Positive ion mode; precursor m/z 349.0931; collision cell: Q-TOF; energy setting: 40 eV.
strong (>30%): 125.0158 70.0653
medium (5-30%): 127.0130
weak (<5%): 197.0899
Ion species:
[M+H]+
Theoretical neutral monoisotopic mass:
348.0852
Give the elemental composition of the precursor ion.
C15H17ClF3N2O2+
Fragment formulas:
197.0899 C7H12F3N2O+; 70.0653 C4H8N+
Peak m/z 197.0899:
C7H12F3N2O+
Precursor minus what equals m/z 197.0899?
C8H5ClO
Do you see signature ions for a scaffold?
70.0653 = pyrrolinium (proline/pyrrolidine immonium)
Based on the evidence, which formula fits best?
C15H16ClF3N2O2
Sum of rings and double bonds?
7
Moieties:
amide; benzene ring; pyrrolidine; trifluoromethyl; aryl chloride
Resolved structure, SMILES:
O=C(NCC(F)(F)F)C1CCCN1C(=O)Cc1cccc(Cl)c1
